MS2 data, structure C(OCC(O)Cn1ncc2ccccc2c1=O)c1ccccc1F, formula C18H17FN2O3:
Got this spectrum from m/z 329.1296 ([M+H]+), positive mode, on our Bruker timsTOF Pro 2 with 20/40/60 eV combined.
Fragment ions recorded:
83.0292|90;109.0451|999 (C7H6F+);132.0448|32;147.0559|116;159.0558|76 (C9H7N2O+);203.0821|260 (C11H11N2O2+)
311.1192|38 (C18H16FN2O2+);329.1299|24 (C18H18FN2O3+)
Collision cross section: 167.7
